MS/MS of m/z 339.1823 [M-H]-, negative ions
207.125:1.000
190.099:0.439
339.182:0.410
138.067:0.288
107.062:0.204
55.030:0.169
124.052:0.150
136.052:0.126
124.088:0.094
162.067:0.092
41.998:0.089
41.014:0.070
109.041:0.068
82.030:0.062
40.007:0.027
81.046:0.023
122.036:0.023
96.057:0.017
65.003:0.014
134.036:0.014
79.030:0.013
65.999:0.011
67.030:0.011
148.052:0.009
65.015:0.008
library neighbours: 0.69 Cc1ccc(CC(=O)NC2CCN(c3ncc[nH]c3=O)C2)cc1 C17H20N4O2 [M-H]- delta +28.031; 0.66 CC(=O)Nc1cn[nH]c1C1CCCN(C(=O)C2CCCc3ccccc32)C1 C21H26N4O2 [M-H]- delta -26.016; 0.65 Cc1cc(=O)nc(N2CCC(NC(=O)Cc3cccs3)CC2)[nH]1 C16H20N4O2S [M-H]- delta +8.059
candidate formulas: C19H32OS2 (+0.3 ppm), C15H29FO7 (-0.5 ppm), C19H24N4O2 (-1.0 ppm), C10H26FN8O2P (-1.4 ppm), C16H25FN4O3 (-4.4 ppm); 19 CHNOPSFCl formulas within 5 ppm
formula: C19H24N4O2
precursor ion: C19H23N4O2-
fragments: 207.125 C10H15N4O-, 190.099 C10H12N3O-, 138.067 C6H8N3O-, 124.052 C5H6N3O-, 107.062 C6H7N2-
smiles: Cc1ccc(CC(=O)NC2CCCN(c3nc(C)cc(=O)[nH]3)C2)cc1
instrument: Orbitrap ID-X, MSn scans merged into one pseudo-MS2
collision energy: NCE 20/30/40/60 merged
